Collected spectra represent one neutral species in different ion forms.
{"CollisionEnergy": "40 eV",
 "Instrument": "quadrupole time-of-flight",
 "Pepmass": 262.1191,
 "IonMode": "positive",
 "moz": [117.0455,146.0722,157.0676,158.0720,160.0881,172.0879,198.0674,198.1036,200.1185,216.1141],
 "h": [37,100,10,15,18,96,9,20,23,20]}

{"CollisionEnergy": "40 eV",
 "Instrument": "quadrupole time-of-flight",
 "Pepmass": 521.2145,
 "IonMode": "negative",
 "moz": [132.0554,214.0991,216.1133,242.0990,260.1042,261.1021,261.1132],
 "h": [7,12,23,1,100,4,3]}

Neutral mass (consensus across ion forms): 261.1118 from 262.1191 as [M+H]+, 261.1109 from 521.2145 as [2M-H]-
{"formula": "C13H15N3O3", "fragments": "from the [2M-H]- precursor, 260.1042 C13H14N3O3-; 216.1133 C12H14N3O-; 214.0991 C12H12N3O-; 132.0554 C7H6N3-", "smiles": "c1cc(N2CCCC(O)(C(=O)O)C2)nc(C)c1C#N", "name": "1-(5-cyano-6-methylpyridin-2-yl)-3-hydroxypiperidine-3-carboxylic acid"}
